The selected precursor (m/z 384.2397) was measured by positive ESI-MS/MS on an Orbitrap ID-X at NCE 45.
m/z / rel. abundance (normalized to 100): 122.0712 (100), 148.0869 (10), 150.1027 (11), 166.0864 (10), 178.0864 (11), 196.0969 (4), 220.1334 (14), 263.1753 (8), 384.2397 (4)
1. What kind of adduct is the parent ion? [M+H]+
2. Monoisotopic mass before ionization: 383.2321
3. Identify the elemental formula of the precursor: C21H30N5O2+
4. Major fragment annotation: 220.1334 C13H18NO2+, 150.1027 C8H12N3+, 122.0712 C6H8N3+
5. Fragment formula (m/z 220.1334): C13H18NO2+
6. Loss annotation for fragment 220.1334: C8H12N4
7. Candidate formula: C21H29N5O2
8. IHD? 10
9. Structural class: Organoheterocyclic compounds > Diazinanes > Piperazines
10. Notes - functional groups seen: imide, tertiary amine, piperazine, pyrimidine
11. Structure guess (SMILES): O=C1C2C3CCC(C3)C2C(=O)N1CCCCN1CCN(c2ncccn2)CC1
12. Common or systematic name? Tandospirone
